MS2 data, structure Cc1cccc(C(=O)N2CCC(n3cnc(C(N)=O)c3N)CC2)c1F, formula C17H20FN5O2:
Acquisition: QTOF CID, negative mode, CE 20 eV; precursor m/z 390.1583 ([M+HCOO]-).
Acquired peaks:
[125.046,79] <C4H5N4O->;
[152.052,23] <C8H7FNO->;
[191.094,47] <C9H11N4O->;
[344.153,100] <C17H19FN5O2->
